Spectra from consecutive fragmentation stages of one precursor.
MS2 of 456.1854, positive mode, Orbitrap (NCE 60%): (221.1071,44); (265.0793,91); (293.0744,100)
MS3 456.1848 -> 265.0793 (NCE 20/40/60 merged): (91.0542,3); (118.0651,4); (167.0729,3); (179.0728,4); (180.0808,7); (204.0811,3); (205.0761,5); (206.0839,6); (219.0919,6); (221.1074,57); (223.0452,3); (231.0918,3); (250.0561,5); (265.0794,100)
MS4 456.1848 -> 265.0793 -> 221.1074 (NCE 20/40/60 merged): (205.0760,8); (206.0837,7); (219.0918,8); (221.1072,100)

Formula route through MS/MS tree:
C26H26N5OS+ -(C10H13N3O)-> C16H13N2S+ -(CS)-> C15H13N2+
Question: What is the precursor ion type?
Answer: [M+H]+
Question: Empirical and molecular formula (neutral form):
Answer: C26H25N5OS
Question: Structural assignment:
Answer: Cc1nn(-c2ccccc2)c2c1-c1sc(C(=O)N3CCN(c4ccccn4)CC3)cc1CC2
Question: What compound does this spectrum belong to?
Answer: 1-{8-METHYL-6-PHENYL-4H,5H,6H-THIENO[2,3-E]INDAZOLE-2-CARBONYL}-4-(PYRIDIN-2-YL)PIPERAZINE
